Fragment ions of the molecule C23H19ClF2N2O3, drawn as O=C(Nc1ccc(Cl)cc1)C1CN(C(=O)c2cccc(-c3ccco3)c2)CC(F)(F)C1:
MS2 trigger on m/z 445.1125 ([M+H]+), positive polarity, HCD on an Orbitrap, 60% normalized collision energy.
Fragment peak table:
over 30%	171.0442,161.0598,115.0541
5 to 30%	143.0491
up to 5%	89.0385
